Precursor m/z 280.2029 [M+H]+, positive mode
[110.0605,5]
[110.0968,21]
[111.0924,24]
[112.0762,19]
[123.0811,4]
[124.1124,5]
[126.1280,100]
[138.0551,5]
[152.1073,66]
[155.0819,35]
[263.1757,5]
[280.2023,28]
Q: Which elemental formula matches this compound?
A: C15H25N3O2
Q: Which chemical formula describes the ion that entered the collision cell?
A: C15H26N3O2+
Q: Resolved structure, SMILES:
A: NC(=O)CC1(CNC(=O)N2CCCC(C3CC3)C2)CC1
Q: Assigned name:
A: N-{[1-(carbamoylmethyl)cyclopropyl]methyl}-3-cyclopropylpiperidine-1-carboxamide
Q: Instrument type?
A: Bruker timsTOF Pro 2
Q: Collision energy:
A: 20 eV
